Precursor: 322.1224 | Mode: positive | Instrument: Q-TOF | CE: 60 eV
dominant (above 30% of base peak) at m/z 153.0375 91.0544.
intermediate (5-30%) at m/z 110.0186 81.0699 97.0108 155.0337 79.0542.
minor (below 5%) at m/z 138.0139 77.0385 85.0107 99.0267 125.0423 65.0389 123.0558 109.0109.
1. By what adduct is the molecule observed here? [M+H]+
2. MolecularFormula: C15H19N3O3S
3. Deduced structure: CCc1cc(C(=O)NC2(c3ncon3)CCOCC2)sc1C
